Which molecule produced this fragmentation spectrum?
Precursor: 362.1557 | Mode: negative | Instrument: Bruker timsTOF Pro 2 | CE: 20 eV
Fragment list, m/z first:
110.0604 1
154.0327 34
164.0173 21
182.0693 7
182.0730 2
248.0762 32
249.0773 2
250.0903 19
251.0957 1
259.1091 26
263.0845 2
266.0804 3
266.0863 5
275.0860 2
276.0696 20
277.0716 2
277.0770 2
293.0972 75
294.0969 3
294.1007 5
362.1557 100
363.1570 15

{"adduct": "[M-H]-", "formula": "C18H25N3O3S", "smiles": "n1c(C(C)C)noc1C(NC(=O)c1cc(C)sc1C)C1CCOCC1"}
